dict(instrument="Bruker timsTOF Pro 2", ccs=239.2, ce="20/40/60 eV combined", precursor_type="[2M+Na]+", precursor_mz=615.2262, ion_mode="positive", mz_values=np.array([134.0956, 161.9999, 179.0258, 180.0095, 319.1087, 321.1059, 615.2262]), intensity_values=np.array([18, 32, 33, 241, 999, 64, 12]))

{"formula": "C14H20N2O3S", "fragments": "319.1087 C14H20N2NaO3S+, 179.0258 C6H8N2NaOS+", "groups": "carboxylic acid, amide, thiazole", "smiles": "c1nc(CCC(=O)NC2(C(=O)O)CCC(C)CC2)cs1"}
